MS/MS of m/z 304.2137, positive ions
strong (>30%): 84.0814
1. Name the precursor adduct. [M+H]+
2. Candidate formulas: C16H25N5O (+1.7 ppm), C13H26FN5O2 (-2.1 ppm), C11H25F4N5 (+6.0 ppm), C13H29N5OS (-9.4 ppm); 8 CHNOPSFCl formulas within 10 ppm
3. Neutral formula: C16H25N5O
4. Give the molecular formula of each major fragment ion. 84.0814 C5H10N+
5. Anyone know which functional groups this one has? amide, tertiary amine, piperazine, pyrrolidine
6. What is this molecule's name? 1-[4-(3,6-dimethylpyrazin-2-yl)piperazin-1-yl]-2-(pyrrolidin-1-yl)ethan-1-one
7. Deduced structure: Cc1cnc(C)c(N2CCN(C(=O)CN3CCCC3)CC2)n1
8. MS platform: Bruker timsTOF Pro 2
9. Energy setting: 40 eV
10. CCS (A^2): 181.3
